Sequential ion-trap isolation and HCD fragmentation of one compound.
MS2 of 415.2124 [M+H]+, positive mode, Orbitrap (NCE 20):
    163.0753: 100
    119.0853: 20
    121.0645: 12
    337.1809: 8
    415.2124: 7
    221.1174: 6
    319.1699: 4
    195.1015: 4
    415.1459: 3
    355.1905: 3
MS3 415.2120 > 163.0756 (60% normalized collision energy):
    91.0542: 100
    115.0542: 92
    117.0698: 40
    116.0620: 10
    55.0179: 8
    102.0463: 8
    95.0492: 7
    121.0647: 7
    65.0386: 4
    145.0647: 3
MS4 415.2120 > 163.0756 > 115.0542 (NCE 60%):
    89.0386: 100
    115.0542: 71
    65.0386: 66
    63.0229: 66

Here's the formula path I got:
C24H31O6+ -(C14H20O4)-> C10H11O2+ -(CH4O2)-> C9H7+
Question: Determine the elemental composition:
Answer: C24H30O6
Question: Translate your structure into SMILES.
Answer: COC(=O)C1CC2=CC(=O)CCC2(C)C23OC2CC2(C)C(CCC24CCC(=O)O4)C13
Question: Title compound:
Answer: Eplerenone
